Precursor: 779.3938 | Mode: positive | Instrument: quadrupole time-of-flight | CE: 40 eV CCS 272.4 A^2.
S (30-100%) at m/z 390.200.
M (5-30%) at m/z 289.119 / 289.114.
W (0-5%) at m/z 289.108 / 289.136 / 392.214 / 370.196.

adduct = [2M+H]+
formula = C18H26F3N3O3
fragments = 390.200 C18H27F3N3O3+
smiles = CCN(CC)C(=O)CN1CCCN(C(=O)c2cc(C)oc2C(F)(F)F)CC1
